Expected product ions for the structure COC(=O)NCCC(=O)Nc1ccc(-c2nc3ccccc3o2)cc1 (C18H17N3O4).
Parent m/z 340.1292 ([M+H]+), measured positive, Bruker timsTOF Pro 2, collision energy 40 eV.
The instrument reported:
strong (>30%): 88.0400 [C3H6NO2+] 211.0871 [C13H11N2O+]
medium (5-30%): 98.0242 [C4H4NO2+] 212.0821 265.0977 [C16H13N2O2+] 308.1037 [C17H14N3O3+]
weak (<5%): 118.0530 209.0726 [C13H9N2O+]
